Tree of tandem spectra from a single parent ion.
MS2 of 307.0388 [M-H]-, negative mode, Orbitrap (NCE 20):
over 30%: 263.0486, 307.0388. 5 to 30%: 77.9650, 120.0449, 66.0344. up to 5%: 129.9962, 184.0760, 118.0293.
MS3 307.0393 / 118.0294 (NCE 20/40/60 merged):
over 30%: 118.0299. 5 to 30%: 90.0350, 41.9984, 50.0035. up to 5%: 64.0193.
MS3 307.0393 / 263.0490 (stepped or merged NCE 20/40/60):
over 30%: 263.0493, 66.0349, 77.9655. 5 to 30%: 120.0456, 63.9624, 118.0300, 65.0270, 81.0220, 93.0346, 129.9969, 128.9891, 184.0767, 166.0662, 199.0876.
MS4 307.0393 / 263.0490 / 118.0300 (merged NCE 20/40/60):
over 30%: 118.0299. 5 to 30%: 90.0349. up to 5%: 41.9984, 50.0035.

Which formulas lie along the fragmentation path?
C13H11N2O5S-, minus C6H7NO4S gives C7H4NO-
C13H11N2O5S-, minus CO2 gives C12H11N2O3S-, minus C5H7NO2S gives C7H4NO-
{"formula": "C13H12N2O5S", "smiles": "c1cccc2c1OCC2NS(=O)(=O)c1c[nH]c(C(=O)O)c1"}
